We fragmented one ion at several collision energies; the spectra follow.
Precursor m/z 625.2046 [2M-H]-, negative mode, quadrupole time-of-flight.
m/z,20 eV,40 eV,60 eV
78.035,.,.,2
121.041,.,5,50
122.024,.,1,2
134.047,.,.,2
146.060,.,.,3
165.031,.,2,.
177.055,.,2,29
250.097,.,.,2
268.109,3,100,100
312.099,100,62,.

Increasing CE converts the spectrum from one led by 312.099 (C16H14N3O4-) to one led by 268.109 (C15H14N3O2-).
- Major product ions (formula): 312.099 C16H14N3O4-, 268.109 C15H14N3O2-, 121.041 C6H5N2O-
- Formula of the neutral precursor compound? C16H15N3O4
- Translate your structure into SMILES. NC(=O)C(Cc1ccccc1)NC(=O)c1ccnc(C(=O)O)c1
